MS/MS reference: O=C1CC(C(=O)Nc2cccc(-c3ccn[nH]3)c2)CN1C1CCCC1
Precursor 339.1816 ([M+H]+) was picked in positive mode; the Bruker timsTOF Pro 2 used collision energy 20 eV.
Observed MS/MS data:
339.1818 = 100
271.1197 = 48
242.0930 = 55
160.0875 = 37
98.0966 = 87
Ion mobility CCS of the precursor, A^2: 179.1
